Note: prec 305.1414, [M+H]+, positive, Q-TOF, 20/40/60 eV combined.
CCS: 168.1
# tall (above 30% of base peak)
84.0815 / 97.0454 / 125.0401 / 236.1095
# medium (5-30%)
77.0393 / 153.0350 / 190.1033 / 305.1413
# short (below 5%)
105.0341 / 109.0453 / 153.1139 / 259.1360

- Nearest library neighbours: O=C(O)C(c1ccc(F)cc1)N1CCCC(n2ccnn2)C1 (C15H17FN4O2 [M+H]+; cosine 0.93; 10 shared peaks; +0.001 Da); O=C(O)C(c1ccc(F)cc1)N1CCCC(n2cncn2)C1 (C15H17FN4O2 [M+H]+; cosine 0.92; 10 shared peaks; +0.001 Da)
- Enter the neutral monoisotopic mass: 304.1336
- Which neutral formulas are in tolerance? C9H23Cl2FN6 (-1.3 ppm), C15H17FN4O2 (+1.9 ppm), C10H23F2N2O4P (-7.3 ppm), C9H22ClFN4O4 (+9.1 ppm); 34 CHNOPSFCl formulas within 10 ppm
- Which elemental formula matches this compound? C15H17FN4O2
- Do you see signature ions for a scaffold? 109.0453 = fluorobenzyl; 84.0815 = tetrahydropyridinium (piperidine type)
- Sum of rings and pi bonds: 9
- Structure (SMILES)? O=C(O)C(c1ccccc1F)N1CCCC(n2cncn2)C1
